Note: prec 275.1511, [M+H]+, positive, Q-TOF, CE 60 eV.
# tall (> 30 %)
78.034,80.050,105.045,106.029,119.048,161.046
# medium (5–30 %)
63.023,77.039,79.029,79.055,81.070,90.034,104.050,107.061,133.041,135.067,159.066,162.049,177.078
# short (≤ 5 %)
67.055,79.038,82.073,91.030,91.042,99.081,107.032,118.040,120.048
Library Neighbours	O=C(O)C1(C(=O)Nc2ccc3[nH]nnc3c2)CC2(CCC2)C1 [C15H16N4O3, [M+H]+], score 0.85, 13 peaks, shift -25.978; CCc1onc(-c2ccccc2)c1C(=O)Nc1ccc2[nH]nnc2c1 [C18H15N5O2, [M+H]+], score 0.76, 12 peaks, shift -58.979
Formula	C14H18N4O2
Fragments	161.046 C7H5N4O+, 159.066 C8H7N4+, 135.067 C6H7N4+, 119.048 C8H7O+, 81.070 C6H9+, 80.050 C5H6N+, 79.055 C6H7+, 77.039 C6H5+
Diagnostic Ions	77.039 = phenyl
Groups	amide, alcohol, benzene ring
Smiles	C1(O)(CC(=O)Nc2ccc3[nH]nnc3c2)CCCCC1
